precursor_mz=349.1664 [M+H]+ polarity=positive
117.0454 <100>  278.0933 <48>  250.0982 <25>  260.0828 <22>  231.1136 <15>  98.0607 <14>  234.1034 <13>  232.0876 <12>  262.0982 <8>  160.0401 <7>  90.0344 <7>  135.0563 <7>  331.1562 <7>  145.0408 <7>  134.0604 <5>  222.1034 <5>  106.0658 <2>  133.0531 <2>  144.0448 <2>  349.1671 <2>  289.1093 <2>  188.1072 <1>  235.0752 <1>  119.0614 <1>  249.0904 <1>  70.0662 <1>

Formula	C20H20N4O2
Precursor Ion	C20H21N4O2+
Fragments	278.0933 C16H12N3O2+, 250.0982 C15H12N3O+, 117.0454 C7H5N2+
Name	5-cyano-6-methyl-N-[2-methyl-3-(pyrrolidine-1-carbonyl)phenyl]pyridine-2-carboxamide
Smiles	Cc1nc(C(=O)Nc2cccc(C(=O)N3CCCC3)c2C)ccc1C#N
Instrument	Bruker timsTOF Pro 2
Collision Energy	40 eV
Ccs	193.2
